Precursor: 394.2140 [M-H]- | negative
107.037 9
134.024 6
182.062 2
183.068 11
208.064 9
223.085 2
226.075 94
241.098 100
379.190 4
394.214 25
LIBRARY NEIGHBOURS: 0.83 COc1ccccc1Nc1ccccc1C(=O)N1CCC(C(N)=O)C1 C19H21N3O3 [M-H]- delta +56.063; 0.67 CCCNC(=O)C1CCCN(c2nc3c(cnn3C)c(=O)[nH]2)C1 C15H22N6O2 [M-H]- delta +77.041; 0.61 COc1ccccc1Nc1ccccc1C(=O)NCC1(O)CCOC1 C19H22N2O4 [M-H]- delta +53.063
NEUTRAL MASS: 395.2209
FORMULA: C23H29N3O3
FRAGMENTS: 241.098 C14H13N2O2-; 226.075 C13H10N2O2-; 208.064 C13H8N2O-; 183.068 C12H9NO-; 107.037 C6H5NO-
RDBE: 11
SMILES: COc1ccc(Nc2ccccc2C(=O)NCCC(=O)N2CCCCCC2)cc1
NAME: N-[3-(azepan-1-yl)-3-oxopropyl]-2-[(4-methoxyphenyl)amino]benzamide
INSTRUMENT: Bruker timsTOF Pro 2
COLLISION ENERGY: 20/40/60 eV combined
CCS: 196.8
